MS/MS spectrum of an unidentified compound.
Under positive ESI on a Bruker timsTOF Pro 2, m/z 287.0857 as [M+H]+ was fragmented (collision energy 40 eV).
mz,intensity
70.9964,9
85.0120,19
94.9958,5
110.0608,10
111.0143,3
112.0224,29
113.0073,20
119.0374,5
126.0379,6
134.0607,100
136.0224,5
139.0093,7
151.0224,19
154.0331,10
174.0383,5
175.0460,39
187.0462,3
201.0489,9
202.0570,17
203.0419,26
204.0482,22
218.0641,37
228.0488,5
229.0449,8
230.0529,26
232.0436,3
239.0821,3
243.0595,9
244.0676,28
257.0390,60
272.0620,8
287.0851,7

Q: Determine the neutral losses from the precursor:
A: CH3 (a methyl radical) to 272.0620
Q: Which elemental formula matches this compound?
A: C15H14N2O2S
Q: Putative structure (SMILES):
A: c1(C)noc(C)c1-c1csc(-c2cccc(OC)c2)n1
Q: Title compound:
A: 4-[2-(3-methoxyphenyl)-1,3-thiazol-4-yl]-3,5-dimethyl-1,2-oxazole
